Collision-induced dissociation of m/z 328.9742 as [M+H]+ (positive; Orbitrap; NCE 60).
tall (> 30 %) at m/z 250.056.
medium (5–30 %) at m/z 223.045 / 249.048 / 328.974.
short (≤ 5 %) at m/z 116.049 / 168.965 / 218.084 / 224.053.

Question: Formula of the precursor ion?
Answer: C15H10BrN2S+
Question: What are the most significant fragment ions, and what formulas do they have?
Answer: 250.056 C15H10N2S+, 249.048 C15H9N2S+
Question: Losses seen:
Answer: Br (a bromine radical) to 250.056, BrH (hydrogen bromide) to 249.048
Question: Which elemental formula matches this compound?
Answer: C15H9BrN2S
Question: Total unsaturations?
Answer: 12
Question: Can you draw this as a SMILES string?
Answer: Brc1ccc(-c2cn3c(n2)sc2ccccc23)cc1
